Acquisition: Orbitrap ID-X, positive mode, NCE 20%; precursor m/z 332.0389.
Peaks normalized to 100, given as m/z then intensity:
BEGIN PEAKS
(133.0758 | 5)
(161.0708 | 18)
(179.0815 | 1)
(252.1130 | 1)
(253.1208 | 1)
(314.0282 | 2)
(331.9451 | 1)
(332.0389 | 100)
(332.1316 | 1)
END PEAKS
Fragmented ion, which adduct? [M+H]+. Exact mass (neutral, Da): 331.0320. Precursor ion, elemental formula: C15H15BrN3O+. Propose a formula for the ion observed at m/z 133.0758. C8H9N2+. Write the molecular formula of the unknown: C15H14BrN3O. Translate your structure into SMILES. O=C(Nc1ccccc1Br)c1ncnc2c1CCCC2. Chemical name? N-(2-Bromophenyl)-5,6,7,8-tetrahydroquinazoline-4-carboxamide.
